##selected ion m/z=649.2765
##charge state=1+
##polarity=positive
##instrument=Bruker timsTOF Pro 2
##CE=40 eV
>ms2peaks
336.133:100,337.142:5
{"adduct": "[2M+Na]+", "formula": "C17H19N3O3", "fragments": "336.133 C17H19N3NaO3+"}
